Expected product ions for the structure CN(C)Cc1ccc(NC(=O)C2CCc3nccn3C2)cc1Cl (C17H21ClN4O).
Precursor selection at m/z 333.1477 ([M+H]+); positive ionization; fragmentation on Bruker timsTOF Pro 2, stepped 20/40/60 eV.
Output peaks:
STRONG (over 30%): m/z 288.090, 121.077, 149.071, 333.148
MEDIUM (5 to 30%): m/z 140.027, 106.054
WEAK (up to 5%): m/z 81.046, 107.061, 119.061, 95.061, 82.053
Ion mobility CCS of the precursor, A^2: 188.6
